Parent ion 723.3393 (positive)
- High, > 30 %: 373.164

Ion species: [2M+Na]+. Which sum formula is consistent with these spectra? C20H22N4O2. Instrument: Bruker timsTOF Pro 2. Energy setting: stepped 20/40/60 eV. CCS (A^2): 263.1.
